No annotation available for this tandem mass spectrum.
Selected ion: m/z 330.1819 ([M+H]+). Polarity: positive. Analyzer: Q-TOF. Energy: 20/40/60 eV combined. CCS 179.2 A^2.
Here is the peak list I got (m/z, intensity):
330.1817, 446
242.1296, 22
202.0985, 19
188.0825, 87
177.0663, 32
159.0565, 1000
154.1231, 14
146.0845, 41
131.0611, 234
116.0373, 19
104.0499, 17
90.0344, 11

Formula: C18H23N3O3
Smiles: Cn1cnc2cc(C(=O)N3CCCC(C(C)(C)C(=O)O)C3)ccc21
